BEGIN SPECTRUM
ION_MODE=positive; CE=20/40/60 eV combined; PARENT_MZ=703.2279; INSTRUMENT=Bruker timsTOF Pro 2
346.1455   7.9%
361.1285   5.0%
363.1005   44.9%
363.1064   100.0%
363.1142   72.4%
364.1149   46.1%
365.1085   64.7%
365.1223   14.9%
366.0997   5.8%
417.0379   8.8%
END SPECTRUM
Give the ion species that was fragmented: [2M+Na]+
Molecule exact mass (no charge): 340.1190
State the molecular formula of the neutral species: C16H21ClN2O4
What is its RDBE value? 7
